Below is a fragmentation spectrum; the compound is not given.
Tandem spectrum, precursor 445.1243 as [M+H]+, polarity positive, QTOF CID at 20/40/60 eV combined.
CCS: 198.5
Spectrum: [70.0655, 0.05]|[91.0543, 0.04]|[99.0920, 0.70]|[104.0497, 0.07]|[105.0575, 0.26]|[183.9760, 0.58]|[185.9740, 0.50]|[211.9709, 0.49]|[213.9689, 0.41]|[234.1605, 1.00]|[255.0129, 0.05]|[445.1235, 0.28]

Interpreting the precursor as [M+H]+ gives M = 445.1243 - 1.0073, i.e. 444.1170 Da.
Elemental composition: C21H25BrN4O2, +2.1 ppm, RDBE 11.
Which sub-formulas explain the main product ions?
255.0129 C10H12BrN2O+, loss of C11H14N2O
234.1605 C13H20N3O+, loss of C8H6BrNO
211.9709 C8H7BrNO+, loss of C13H19N3O
183.9760 C7H7BrN+, loss of C14H19N3O2
105.0575 C7H7N+, loss of C14H19BrN3O2
104.0497 C7H6N+, loss of C14H20BrN3O2
99.0920 C5H11N2+, loss of C16H15BrN2O2
91.0543 C7H7+, loss of C14H19BrN4O2; benzyl/tropylium
70.0655 C4H8N+, loss of C17H18BrN3O2
Conclusion: N-benzyl-2-{4-[2-(3-bromo-6-methylpyridin-2-yl)acetyl]piperazin-1-yl}acetamide, C21H25BrN4O2, Cc1ccc(Br)c(CC(=O)N2CCN(CC(=O)NCc3ccccc3)CC2)n1.
